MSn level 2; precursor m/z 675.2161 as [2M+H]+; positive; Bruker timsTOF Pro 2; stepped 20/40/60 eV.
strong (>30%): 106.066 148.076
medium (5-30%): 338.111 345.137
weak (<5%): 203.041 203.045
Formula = C16H14F3N3O2
Fragments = 338.111 C16H15F3N3O2+; 148.076 C9H10NO+
Smiles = c1(CNC(=O)c2ccc(C(F)(F)F)cn2)ccc(NC(C)=O)cc1
